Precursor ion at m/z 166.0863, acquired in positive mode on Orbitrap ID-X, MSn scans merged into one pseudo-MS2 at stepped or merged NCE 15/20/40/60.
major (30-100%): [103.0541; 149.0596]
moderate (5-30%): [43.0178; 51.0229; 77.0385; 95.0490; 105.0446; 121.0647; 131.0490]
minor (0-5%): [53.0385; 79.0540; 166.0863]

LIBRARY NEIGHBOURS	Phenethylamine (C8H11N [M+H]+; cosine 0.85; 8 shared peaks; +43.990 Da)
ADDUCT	[M+H]+
CANDIDATE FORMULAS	C9H11NO2 (+0.3 ppm)
FORMULA	C9H11NO2
FRAGMENTS	149.0596 C9H9O2+; 103.0541 C8H7+; 43.0178 C2H3O+
NEUTRAL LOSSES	H3N (ammonia) to 149.0596
DIAGNOSTIC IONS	77.0385 = phenyl
CLASS	Organic acids and derivatives > Carboxylic acids and derivatives
SMILES	CC(N)(C(=O)O)c1ccccc1
